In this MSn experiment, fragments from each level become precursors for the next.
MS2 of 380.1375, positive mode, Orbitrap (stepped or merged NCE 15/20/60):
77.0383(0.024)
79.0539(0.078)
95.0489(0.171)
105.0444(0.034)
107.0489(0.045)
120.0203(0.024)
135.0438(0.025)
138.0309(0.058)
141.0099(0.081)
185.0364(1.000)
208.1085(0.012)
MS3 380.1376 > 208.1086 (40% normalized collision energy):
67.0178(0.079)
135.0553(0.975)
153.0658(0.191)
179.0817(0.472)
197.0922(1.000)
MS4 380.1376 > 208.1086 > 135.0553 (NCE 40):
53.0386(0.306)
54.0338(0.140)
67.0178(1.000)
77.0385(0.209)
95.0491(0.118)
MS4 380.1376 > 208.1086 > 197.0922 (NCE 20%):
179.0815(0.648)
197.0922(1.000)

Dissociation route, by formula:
C18H23ClN3O4+ -(C8H9ClO2)-> C10H14N3O2+ -(C3H7NO)-> C7H7N2O+
ADDUCT: [M+H]+
FORMULA: C18H22ClN3O4
SMILES: COc1cc(CNC(=O)c2n[nH]c3c2CC(C)OC3C)cc(Cl)c1OC
